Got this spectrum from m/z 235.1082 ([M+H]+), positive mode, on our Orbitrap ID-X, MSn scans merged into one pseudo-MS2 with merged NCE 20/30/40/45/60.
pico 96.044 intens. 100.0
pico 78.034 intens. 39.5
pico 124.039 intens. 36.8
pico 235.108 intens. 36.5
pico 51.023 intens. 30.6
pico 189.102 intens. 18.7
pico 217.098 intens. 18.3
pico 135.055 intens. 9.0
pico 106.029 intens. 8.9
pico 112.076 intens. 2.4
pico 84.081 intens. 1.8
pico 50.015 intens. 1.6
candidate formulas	C12H14N2O3 (+2.1 ppm), C9H15FN2O4 (-2.8 ppm), C10H16F2N2S (+3.0 ppm)
formula	C12H14N2O3
precursor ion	C12H15N2O3+
fragments	189.102 C11H13N2O+; 124.039 C6H6NO2+; 96.044 C5H6NO+; 78.034 C5H4N+; 51.023 C4H3+
neutral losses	CH2O2 (formic acid (or H2O + CO)) to 189.102
smiles	O=C(O)C1CCN(C(=O)c2ccccn2)CC1
